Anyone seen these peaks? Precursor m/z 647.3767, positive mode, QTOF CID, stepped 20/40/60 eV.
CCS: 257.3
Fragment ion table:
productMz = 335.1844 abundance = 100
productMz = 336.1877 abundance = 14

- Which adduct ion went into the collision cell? [2M+Na]+
- What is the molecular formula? C18H24N4O
